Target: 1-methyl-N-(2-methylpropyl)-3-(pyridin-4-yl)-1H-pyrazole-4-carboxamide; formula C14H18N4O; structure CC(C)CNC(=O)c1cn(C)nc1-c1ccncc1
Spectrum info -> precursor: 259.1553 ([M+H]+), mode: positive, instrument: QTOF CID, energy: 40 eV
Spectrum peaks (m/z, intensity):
Ion m/z    height     ion
--------------------------------
80.0506    36         C5H6N+
105.0456   53
116.0503   109
117.0578   67
130.0659   40
144.0563   37         C8H6N3+
158.0722   78         C9H8N3+
159.0800   1000
185.0836   34         C10H9N4+
186.0672   216        C10H8N3O+
188.0825   184        C10H10N3O+
198.0912   29
201.0780   100        C10H9N4O+
203.0939   147        C10H11N4O+
257.1406   59
259.1563   253        C14H19N4O+
